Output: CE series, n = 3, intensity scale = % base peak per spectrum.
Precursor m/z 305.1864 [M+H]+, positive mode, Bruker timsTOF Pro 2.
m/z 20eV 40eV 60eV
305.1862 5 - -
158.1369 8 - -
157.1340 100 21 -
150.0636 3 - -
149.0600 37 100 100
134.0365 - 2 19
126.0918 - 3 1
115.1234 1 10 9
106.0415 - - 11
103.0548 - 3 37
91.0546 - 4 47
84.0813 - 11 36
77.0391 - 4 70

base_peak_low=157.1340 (C8H17N2O+); base_peak_high=149.0600 (C9H9O2+)
{"fragments": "157.1340 C8H17N2O+; 149.0600 C9H9O2+; 134.0365 C8H6O2+; 115.1234 C6H15N2+; 106.0415 C7H6O+; 103.0548 C8H7+; 91.0546 C7H7+; 84.0813 C5H10N+", "formula": "C17H24N2O3", "smiles": "CCc1ccc(C(=O)N(C)CC2CCN(C(C)=O)C2)c(O)c1"}
